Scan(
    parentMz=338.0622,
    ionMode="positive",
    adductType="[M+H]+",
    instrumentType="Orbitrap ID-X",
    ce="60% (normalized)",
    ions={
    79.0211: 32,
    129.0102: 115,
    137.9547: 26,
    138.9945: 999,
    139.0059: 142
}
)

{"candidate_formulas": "C8H18Cl2FN5O2S (+2.1 ppm), C16H16ClNO3S (+2.9 ppm), C9H15F3NO7P (+3.3 ppm), C22H11NOS (-3.6 ppm); 50 CHNOPSFCl formulas within 5 ppm", "formula": "C16H16ClNO3S", "fragments": "138.9945 C7H4ClO+"}
